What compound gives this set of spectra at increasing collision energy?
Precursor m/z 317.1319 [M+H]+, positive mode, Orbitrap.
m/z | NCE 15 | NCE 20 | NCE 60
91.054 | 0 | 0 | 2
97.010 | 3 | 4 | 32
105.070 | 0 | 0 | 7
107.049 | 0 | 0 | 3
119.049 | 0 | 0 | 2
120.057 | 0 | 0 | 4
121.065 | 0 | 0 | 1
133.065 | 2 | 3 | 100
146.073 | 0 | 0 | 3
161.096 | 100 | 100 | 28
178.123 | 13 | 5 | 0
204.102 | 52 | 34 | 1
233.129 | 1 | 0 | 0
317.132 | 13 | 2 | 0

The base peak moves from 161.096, C11H13O+, at the lowest energy to 133.065, C9H9O+, at the highest.
fragments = 204.102 C12H14NO2+, 178.123 C11H16NO+, 161.096 C11H13O+, 133.065 C9H9O+, 97.010 C5H5S+
formula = C17H20N2O2S
smiles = CC(Cc1ccc2c(c1)CCO2)NC(=O)NCc1cccs1
